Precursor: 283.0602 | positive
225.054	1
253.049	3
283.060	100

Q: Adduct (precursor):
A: [M+H]+
Q: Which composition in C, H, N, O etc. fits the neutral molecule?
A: C16H10O5
Q: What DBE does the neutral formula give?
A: 12
Q: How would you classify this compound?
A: Phenylpropanoids and polyketides / Isoflavonoids
Q: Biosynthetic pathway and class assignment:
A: Shikimates and Phenylpropanoids > Isoflavonoids
Q: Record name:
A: Pseudobaptigenin
Q: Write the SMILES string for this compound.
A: O=c1c(-c2ccc3c(c2)OCO3)coc2cc(O)ccc12
Q: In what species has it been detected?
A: Trifolium pratense, Spatholobus suberectus and 2 more
Q: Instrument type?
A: Orbitrap ID-X
Q: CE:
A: NCE 20%
